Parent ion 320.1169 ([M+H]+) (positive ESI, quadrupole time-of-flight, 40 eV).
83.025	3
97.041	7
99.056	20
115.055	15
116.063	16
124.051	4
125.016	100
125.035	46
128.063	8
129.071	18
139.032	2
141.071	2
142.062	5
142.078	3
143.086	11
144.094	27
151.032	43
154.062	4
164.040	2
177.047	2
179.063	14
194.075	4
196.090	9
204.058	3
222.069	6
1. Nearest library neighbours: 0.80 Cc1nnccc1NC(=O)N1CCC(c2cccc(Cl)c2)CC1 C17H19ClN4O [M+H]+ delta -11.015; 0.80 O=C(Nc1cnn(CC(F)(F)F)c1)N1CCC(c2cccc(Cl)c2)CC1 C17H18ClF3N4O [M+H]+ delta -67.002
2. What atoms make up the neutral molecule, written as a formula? C16H18ClN3O2
3. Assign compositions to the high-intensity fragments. 151.032 C9H8Cl+, 125.035 C5H5N2O2+, 125.016 C7H6Cl+
4. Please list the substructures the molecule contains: amide, benzene ring, piperidine, aryl chloride
5. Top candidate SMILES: Cc1nnc(CC(=O)N2CCCCC2c2cccc(Cl)c2)o1
